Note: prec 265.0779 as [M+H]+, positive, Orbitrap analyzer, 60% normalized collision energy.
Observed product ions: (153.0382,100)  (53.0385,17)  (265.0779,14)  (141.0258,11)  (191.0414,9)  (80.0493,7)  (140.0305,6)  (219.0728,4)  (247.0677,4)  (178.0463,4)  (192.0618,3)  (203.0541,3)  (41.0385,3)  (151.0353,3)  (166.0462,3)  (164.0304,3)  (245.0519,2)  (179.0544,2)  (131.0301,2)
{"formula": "C13H10F2N2O2", "smiles": "C1CCc2c1c(C(=O)O)nn2-c1ccc(F)c(F)c1"}
